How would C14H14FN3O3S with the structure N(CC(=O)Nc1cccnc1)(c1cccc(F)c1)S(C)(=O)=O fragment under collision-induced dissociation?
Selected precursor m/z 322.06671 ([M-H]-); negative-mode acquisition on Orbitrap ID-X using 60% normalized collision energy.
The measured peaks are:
strong (>30%): 93.04528
medium (5-30%): 110.04073 78.98539 95.02977 63.96191 244.08922
weak (<5%): 150.03570 60.97481
